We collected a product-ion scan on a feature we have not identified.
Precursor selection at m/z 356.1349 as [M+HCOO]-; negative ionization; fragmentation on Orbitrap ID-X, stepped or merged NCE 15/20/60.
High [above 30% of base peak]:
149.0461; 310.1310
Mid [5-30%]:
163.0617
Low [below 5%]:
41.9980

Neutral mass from [M+HCOO]-: 356.1349 - 44.9982 = 311.1367 Da.
Of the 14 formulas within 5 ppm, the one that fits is C16H17N5O2 (-4.9 ppm, RDBE 11).
With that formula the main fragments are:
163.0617 C7H7N4O-, loss of C10H11NO3
149.0461 C6H5N4O-, loss of C11H13NO3
Here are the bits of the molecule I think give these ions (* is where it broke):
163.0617 *Cn1cnc2c(cnn2C)c1=O
149.0461 *n1cnc2c(cnn2C)c1=O
Annotated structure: N-(3,4-dimethylphenyl)-2-{1-methyl-4-oxo-1H,4H,5H-pyrazolo[3,4-d]pyrimidin-5-yl}acetamide (C16H17N5O2), Cc1ccc(NC(=O)Cn2cnc3c(cnn3C)c2=O)cc1C
